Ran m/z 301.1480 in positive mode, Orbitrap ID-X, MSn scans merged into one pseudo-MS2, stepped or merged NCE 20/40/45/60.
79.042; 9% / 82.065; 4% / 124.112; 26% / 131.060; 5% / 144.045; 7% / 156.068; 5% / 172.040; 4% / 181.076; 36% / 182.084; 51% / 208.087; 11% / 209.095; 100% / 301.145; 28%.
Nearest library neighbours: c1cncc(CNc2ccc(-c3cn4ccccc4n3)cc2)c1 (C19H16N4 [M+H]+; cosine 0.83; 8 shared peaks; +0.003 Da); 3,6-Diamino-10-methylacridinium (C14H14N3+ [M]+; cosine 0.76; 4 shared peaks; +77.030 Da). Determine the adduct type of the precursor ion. [M+H]+. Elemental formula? C16H20N4S. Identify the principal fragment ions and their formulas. 124.112 C8H14N+; 82.065 C5H8N+; 79.042 C5H5N+. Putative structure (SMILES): CC1CC(Nc2nc(-c3ccccc3)ns2)CN1C1CC1. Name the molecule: N-(1-cyclopropyl-5-methylpyrrolidin-3-yl)-3-phenyl-1,2,4-thiadiazol-5-amine.
